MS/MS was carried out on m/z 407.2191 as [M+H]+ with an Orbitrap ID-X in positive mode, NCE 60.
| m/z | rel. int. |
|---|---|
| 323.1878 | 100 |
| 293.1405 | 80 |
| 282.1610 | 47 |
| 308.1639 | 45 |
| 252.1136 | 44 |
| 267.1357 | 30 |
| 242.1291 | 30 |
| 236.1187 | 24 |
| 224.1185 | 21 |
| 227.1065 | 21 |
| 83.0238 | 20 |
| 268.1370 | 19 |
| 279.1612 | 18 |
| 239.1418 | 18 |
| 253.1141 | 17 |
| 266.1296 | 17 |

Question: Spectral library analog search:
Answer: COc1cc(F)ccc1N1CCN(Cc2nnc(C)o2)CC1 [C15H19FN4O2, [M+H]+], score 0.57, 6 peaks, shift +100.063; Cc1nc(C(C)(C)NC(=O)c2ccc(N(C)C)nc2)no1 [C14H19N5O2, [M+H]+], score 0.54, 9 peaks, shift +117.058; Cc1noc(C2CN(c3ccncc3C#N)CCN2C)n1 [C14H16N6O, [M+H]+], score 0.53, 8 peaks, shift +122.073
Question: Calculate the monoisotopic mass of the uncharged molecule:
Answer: 406.2117
Question: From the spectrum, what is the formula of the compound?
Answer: C22H26N6O2
Question: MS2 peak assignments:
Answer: 323.1878 C19H23N4O+; 293.1405 C17H17N4O+; 279.1612 C17H19N4+; 267.1357 C14H15N6+; 252.1136 C15H14N3O+; 236.1187 C15H14N3+; 224.1185 C14H14N3+; 83.0238 C3H3N2O+
Question: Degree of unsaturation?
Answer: 13
Question: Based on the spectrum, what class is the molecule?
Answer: Organoheterocyclic compounds / Azoles
Question: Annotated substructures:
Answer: methoxy; benzene ring; pyrazole; pyrimidine
Question: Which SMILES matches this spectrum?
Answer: CCC(Nc1cc(C)nc2c(-c3ccc(OC)cc3C)c(C)nn12)c1nc(C)no1
Question: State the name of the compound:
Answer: Verucerfont
